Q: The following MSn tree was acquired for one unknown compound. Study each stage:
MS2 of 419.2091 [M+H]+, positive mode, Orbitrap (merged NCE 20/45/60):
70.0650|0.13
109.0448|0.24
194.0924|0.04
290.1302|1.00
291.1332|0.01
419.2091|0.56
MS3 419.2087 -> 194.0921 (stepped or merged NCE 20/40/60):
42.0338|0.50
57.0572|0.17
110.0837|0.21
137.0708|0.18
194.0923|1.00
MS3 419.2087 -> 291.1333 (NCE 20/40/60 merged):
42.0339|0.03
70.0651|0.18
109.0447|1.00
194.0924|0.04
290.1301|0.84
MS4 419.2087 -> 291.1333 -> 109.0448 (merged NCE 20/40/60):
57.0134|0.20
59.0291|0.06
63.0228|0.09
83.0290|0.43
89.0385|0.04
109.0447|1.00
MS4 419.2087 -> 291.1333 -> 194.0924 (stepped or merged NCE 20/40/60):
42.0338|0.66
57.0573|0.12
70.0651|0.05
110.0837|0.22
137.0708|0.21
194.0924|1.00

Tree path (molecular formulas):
C21H28FN4O4+ -(C12H16FNO2)-> C9H12N3O2+
C21H28FN4O4+ -(C6H9FN2)-> C15H19N2O4+
1. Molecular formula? C21H27FN4O4
2. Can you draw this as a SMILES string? N1(Cc2ccc(F)cc2)C(=O)NC2(CCN(CC(=O)NCC3CCCO3)CC2)C1=O
